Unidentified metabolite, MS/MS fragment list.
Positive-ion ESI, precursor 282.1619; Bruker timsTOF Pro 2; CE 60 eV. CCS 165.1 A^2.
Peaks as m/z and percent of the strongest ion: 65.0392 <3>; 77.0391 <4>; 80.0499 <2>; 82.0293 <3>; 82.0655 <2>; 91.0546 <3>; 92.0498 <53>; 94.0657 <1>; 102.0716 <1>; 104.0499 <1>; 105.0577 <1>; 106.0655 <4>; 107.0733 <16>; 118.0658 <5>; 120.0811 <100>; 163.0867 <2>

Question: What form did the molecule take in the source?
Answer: [M+H]+
Question: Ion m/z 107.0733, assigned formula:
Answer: C7H9N+
Question: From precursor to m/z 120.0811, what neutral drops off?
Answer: C6H11FN2O2
Question: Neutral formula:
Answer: C14H20FN3O2
Question: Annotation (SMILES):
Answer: C(O)C1CC(F)CN1C(=O)NCCc1ncccc1C
